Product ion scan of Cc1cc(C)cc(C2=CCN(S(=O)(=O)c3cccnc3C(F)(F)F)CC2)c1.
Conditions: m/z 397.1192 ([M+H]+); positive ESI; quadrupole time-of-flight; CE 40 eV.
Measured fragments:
**strong, >30%** 186.128 [C13H16N+]
**medium, 5-30%** 128.031 [C6H4F2N+] 143.086 [C11H11+] 147.029 148.037 [C6H5F3N+] 159.117 [C12H15+] 219.004 [C7H5F2N2O2S+] 239.010
